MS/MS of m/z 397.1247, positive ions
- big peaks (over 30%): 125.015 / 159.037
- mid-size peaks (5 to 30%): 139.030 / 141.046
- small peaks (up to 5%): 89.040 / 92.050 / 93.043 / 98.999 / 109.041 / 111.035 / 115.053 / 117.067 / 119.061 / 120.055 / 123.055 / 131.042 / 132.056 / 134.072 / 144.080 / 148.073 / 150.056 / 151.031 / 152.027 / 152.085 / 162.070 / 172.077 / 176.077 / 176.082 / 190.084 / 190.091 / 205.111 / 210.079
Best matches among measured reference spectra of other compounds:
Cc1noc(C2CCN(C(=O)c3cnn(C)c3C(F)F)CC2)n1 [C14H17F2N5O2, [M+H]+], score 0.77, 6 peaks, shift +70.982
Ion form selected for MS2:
[M+H]+
Candidate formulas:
C12H17N10O4P (+0.6 ppm), C18H19ClF2N4O2 (+2.4 ppm), C11H18F2N8O4S (+8.7 ppm), C13H24N4O6S2 (+9.3 ppm); 177 CHNOPSFCl formulas within 10 ppm
Assigned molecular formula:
C18H19ClF2N4O2
Structure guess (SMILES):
Cn1cc(C(=O)N2CCN(C(=O)Cc3ccc(Cl)cc3)CC2)c(C(F)F)n1
Substance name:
2-(4-chlorophenyl)-1-{4-[3-(difluoromethyl)-1-methyl-1H-pyrazole-4-carbonyl]piperazin-1-yl}ethan-1-one
Which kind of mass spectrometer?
Bruker timsTOF Pro 2
Energy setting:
60 eV
Collision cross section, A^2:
186.7
